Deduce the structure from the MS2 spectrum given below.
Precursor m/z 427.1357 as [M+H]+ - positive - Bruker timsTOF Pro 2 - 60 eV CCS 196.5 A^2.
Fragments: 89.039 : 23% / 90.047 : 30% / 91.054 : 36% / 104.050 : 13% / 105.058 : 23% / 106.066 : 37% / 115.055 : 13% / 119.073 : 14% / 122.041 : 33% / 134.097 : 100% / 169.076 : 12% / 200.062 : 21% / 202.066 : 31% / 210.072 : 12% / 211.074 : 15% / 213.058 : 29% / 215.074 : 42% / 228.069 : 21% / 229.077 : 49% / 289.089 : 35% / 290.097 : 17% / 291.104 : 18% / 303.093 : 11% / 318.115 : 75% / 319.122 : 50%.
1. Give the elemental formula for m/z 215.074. C11H8FN4+
2. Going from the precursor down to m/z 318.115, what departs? C2H7NO2S
3. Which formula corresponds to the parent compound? C20H19FN6O2S
4. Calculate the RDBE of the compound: 14
5. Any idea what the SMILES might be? CCNS(=O)(=O)c1ccc(CNc2ccc3nnc(-c4cccc(F)c4)n3n2)cc1
